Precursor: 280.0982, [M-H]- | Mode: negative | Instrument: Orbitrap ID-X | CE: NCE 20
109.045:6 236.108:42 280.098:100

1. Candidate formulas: C9H17ClFN5O2 (0.0 ppm), C11H21Cl2N3O (-2.5 ppm), C14H16FNO4 (-3.1 ppm), C9H19N3O5S (+3.3 ppm); 15 CHNOPSFCl formulas within 5 ppm
2. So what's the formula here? C14H16FNO4
3. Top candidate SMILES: Cc1cc(F)ccc1C(=O)NC1(C(=O)O)CCOCC1
